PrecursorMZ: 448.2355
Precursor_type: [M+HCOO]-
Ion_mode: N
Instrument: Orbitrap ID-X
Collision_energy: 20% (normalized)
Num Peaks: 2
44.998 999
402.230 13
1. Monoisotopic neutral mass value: 403.2372
2. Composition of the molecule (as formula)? C24H29N5O
3. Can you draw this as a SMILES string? O=C(NCC1CC1)C1CCCN(c2nccn3nc(-c4ccc(C)cc4C)cc23)C1
4. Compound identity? N-(cyclopropylmethyl)-1-[2-(2,4-dimethylphenyl)pyrazolo[1,5-a]pyrazin-4-yl]piperidine-3-carboxamide
